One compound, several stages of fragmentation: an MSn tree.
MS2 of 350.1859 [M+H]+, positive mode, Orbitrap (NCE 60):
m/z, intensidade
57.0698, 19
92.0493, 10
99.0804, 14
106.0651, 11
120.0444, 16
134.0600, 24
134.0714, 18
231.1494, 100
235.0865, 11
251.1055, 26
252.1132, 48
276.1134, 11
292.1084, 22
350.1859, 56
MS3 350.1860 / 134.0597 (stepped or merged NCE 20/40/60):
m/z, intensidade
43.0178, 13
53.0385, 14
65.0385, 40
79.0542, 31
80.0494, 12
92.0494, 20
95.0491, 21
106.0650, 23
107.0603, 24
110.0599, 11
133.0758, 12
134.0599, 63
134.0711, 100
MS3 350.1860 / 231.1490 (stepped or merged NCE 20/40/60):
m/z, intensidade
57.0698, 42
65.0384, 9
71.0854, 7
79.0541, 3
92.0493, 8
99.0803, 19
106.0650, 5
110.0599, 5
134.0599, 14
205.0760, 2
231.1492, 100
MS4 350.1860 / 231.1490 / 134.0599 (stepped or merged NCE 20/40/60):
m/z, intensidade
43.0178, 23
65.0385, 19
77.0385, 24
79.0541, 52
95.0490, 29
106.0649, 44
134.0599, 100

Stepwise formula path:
C21H24N3O2+, minus C13H16N2O gives C8H8NO+
FORMULA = C21H23N3O2
SMILES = Cc1nc2ccccc2c(=O)n1-c1cccc(NC(=O)CC(C)(C)C)c1
